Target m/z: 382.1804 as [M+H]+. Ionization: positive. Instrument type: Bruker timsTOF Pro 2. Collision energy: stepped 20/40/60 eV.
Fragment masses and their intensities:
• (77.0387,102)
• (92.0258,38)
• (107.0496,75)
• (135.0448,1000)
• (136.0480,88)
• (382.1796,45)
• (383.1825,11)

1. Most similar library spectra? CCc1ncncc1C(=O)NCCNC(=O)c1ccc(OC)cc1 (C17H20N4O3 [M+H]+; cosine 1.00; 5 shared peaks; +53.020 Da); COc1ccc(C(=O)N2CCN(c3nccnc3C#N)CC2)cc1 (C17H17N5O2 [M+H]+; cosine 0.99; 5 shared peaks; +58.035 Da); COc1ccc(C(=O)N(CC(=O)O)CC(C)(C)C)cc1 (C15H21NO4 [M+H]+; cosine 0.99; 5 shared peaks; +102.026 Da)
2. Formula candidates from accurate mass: C18H27N3O4S (+2.4 ppm), C16H29FNO6P (+3.9 ppm), C11H21F6N7O (+5.1 ppm), C21H29ClFNS (+10.0 ppm); 71 CHNOPSFCl formulas within 10 ppm
3. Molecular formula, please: C18H27N3O4S
4. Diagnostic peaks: 135.0448 = methylenedioxybenzyl or methoxybenzoyl; 77.0387 = phenyl
5. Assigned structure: COc1ccc(C(=O)N2CCN(S(=O)(=O)N3CCC(C)CC3)CC2)cc1
